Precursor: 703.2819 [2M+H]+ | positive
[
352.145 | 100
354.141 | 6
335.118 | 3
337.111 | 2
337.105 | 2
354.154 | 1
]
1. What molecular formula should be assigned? C15H21N5O3S
2. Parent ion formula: C30H43N10O6S2+
3. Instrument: Bruker timsTOF Pro 2
4. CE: 20 eV
5. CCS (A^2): 243.0
